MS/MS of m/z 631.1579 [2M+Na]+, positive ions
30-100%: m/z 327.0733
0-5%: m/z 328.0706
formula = C13H12F4N2O2
rdbe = 7
instrument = Bruker timsTOF Pro 2
collision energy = stepped 20/40/60 eV
